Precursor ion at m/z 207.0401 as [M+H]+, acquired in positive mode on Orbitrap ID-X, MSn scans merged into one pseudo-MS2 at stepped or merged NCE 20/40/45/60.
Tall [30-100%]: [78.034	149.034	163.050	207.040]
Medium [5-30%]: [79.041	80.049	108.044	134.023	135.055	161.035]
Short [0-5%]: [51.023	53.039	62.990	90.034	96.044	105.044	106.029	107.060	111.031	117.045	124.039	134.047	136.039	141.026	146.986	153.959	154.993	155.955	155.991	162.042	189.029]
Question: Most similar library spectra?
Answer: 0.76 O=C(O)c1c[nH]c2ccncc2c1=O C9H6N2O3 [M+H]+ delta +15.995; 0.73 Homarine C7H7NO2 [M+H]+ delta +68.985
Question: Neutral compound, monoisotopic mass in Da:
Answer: 206.0328
Question: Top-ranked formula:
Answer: C9H6N2O4
Question: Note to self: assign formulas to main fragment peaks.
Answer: 163.050 C8H7N2O2+; 149.034 C7H5N2O2+; 135.055 C7H7N2O+; 79.041 C5H5N+; 78.034 C5H4N+
Question: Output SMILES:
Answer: O=C(O)CN1C(=O)c2ccncc2C1=O
